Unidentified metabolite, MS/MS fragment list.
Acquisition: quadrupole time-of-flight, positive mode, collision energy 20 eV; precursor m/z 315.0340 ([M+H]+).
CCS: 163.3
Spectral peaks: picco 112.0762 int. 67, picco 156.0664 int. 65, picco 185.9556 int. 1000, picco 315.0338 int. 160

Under [M+H]+, neutral M equals 315.0340 - 1.0073 = 314.0267 Da.
Allowing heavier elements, C12H15BrN2O3 fits at +0.4 ppm (RDBE 6).
Working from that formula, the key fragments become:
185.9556 C6H5BrNO+, loss of C6H11NO2
156.0664 C7H10NO3+, loss of C5H6BrN
112.0762 C6H10NO+, loss of C6H6BrNO2
Annotated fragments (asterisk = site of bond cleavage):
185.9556 *C(=O)c1cc(Br)cn1C
156.0664 *C(=O)N1CCC(C(=O)O)CC1
Note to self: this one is Cn1cc(Br)cc1C(=O)N1CCC(C(=O)O)CC1, C12H15BrN2O3.
